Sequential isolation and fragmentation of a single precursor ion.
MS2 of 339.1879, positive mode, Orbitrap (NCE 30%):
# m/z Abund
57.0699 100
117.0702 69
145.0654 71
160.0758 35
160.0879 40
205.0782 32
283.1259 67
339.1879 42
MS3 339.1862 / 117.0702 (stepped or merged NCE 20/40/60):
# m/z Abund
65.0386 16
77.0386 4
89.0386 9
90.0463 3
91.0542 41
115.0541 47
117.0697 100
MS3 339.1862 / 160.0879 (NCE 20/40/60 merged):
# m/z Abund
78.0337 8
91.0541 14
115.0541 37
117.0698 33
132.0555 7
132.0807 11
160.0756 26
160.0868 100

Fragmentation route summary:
C21H24FN2O+, minus C12H15FN2O gives C9H9+
Adduct: [M+H]+
Formula: C21H23FN2O
Smiles: CC(C)(C)c1ccc(C2CC2C(=O)NN=Cc2cccc(F)c2)cc1
